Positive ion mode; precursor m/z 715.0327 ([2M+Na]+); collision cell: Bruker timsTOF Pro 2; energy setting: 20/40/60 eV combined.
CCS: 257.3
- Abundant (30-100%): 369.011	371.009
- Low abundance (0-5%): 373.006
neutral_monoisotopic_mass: 346.0213. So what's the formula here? C13H15ClN2O3S2.
